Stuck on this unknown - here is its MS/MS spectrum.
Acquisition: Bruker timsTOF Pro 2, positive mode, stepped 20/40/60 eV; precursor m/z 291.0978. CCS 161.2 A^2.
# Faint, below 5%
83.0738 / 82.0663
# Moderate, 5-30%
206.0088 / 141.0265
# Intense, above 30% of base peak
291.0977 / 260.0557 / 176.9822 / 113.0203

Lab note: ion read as [M+H]+, so M = 291.0978 - 1.0073 = 290.0905 Da.
Elemental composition C12H16F2N2O2S (+1.6 ppm, RDBE 5), picked from 43 formulas within 10 ppm.
Main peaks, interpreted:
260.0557 C11H12F2NO2S+, loss of methylamine (CH5N)
206.0088 C7H6F2NO2S+, loss of C5H11N
176.9822 C6H3F2O2S+, loss of C6H14N2
113.0203 C6H3F2+, loss of C6H14N2O2S
Here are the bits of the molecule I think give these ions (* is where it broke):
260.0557 *C1CCCN(S(=O)(=O)c2ccc(F)c(F)c2)C1
176.9822 *S(=O)(=O)c1ccc(F)c(F)c1
113.0203 *c1ccc(F)c(F)c1
The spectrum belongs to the C12H16F2N2O2S compound CNC1CCCN(S(=O)(=O)c2ccc(F)c(F)c2)C1.
Exact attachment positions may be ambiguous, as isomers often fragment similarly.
